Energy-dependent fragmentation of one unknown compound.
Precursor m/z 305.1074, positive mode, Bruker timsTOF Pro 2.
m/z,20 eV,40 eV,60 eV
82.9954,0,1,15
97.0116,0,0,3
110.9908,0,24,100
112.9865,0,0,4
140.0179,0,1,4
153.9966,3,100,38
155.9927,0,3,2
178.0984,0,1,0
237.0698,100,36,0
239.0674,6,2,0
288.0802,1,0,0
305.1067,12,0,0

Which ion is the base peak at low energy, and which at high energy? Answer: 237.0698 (C11H13N2O2S+) and 110.9908 (C5H3OS+), respectively.
Question: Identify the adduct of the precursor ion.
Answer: [M+H]+
Question: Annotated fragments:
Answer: 237.0698 C11H13N2O2S+; 153.9966 C6H4NO2S+; 110.9908 C5H3OS+; 82.9954 C4H3S+
Question: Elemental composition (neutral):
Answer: C14H16N4O2S
Question: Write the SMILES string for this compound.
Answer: NC(=O)c1ccc(C(=O)N2CCCC2Cn2cccn2)s1
